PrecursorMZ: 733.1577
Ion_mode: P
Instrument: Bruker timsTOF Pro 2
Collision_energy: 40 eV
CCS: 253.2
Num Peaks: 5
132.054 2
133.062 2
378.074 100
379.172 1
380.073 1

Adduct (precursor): [2M+Na]+
Determine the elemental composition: C14H17N3O6S
Write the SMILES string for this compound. COc1cc(S(=O)(=O)Nc2cc(C)n(C)n2)cc(C(=O)O)c1OC
